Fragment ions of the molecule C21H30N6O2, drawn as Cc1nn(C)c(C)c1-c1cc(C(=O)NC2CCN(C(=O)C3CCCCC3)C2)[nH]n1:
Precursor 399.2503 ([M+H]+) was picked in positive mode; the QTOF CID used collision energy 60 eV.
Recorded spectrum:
77.0395 ... 0.19, 79.0551 ... 0.13, 91.0548 ... 0.09, 106.0657 ... 0.22, 123.0924 ... 0.08, 131.0619 ... 0.41, 132.0685 ... 0.53, 146.0843 ... 0.16, 147.0922 ... 0.74, 148.0897 ... 0.22, 175.0883 ... 0.17, 203.0934 ... 1.00
Ion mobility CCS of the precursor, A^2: 208.3
